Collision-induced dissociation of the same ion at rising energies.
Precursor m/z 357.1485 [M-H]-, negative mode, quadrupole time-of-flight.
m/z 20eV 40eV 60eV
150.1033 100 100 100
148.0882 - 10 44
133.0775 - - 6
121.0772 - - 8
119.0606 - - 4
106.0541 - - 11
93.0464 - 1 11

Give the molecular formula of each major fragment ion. 150.1033 C8H12N3-; 148.0882 C8H10N3-; 106.0541 C6H6N2-; 93.0464 C5H5N2-. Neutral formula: C19H23ClN4O. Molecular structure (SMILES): c1cc(C2CC(NC(=O)N3CCC(c4ccn[nH]4)CC3)C2)ccc1Cl.
